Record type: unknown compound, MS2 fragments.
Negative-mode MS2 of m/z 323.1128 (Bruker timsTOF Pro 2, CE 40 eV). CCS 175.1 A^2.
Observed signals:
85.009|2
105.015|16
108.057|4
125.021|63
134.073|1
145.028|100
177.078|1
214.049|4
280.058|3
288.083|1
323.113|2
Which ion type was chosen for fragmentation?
[M-H]-
Monoisotopic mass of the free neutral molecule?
324.1198
Precursor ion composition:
C15H14F3N4O-
Fragment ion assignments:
214.049 C10H7F3NO-, 145.028 C7H4F3-, 125.021 C7H3F2-, 108.057 C5H6N3-, 105.015 C7H2F-
Which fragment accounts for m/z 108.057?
C5H6N3-
Loss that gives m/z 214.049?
C5H7N3
Predicted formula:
C15H15F3N4O
Q: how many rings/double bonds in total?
9
Which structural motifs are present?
amide, benzene ring, aryl fluoride
Top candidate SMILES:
CC(NC(=O)c1ccc(C(F)F)c(F)c1)c1nnc2n1CCC2
